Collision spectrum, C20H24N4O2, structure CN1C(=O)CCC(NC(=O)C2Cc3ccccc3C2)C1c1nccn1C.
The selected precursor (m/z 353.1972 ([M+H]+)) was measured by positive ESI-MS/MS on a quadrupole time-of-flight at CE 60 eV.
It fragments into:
83.0614 173 C4H7N2+
91.0552 172 C7H7+
96.0690 106 C5H8N2+
109.0767 184 C6H9N2+
115.0550 424 C9H7+
117.0707 999 C9H9+
123.0924 105 C7H11N2+
150.1034 308 C8H12N3+
